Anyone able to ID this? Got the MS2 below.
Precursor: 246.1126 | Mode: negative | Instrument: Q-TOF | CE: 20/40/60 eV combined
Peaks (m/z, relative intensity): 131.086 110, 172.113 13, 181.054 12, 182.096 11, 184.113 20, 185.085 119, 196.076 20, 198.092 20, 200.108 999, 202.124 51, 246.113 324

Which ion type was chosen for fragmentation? [M-H]-. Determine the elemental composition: C14H17NO3. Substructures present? carboxylic acid, amide, benzene ring. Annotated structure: CN(CC(=O)O)C(=O)c1ccc2c(c1)CCCC2. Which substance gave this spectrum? 2-[N-methyl-1-(5,6,7,8-tetrahydronaphthalen-2-yl)formamido]acetic acid.
